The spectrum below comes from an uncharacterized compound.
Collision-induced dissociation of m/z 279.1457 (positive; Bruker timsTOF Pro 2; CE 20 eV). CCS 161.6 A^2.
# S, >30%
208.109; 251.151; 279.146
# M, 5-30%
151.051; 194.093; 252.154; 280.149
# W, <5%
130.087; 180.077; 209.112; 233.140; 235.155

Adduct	[M+H]+
Precursor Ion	C13H19N4O3+
Fragments	251.151 C12H19N4O2+; 208.109 C10H14N3O2+; 194.093 C9H12N3O2+; 151.051 C7H7N2O2+
Formula	C13H18N4O3
Rdbe	7
Smiles	CC1C(=O)NCCCN1C(=O)c1cc2n(n1)CCCO2
